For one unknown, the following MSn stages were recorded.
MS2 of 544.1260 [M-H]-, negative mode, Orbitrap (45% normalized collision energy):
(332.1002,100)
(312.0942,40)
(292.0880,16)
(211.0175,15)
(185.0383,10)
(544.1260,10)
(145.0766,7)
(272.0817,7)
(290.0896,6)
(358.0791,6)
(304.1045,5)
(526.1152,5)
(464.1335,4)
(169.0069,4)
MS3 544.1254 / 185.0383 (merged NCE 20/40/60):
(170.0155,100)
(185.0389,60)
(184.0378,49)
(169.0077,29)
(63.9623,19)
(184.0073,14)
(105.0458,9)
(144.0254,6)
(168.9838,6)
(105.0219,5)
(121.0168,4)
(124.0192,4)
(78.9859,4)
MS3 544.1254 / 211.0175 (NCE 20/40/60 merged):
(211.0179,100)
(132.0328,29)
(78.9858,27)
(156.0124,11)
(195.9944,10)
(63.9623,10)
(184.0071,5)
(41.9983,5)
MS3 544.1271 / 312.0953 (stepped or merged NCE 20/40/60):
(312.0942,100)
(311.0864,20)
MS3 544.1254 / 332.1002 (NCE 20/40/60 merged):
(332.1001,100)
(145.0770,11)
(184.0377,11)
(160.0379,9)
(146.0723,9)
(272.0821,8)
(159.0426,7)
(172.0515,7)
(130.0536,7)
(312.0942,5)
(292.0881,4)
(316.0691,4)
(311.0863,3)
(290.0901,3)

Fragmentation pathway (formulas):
C25H21F3N5O4S-, minus C17H14F3N3O gives C8H7N2O3S-
C25H21F3N5O4S-, minus C8H9FN2O3S gives C17H12F2N3O-
1. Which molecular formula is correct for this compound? C25H22F3N5O4S
2. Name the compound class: Pyridines and derivatives / Pyrazolylpyridines
3. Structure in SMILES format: Cc1c(-c2ccnn2C)cc(C(=O)NCc2ccc(S(C)(=O)=O)cn2)c(=O)n1-c1cccc(C(F)(F)F)c1
